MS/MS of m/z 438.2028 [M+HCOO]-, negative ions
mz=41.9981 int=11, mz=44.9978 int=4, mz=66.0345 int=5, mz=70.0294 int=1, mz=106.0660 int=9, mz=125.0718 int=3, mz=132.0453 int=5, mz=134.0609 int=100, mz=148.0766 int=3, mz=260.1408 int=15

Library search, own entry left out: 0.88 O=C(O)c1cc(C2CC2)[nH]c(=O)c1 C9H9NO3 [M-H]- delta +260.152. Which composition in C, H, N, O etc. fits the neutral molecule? C23H27N3O3. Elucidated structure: O=C(NC1CCN(C(=O)CCc2ccccc2)CC1)c1cc(C2CC2)[nH]c(=O)c1. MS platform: Orbitrap ID-X. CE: NCE 60%.
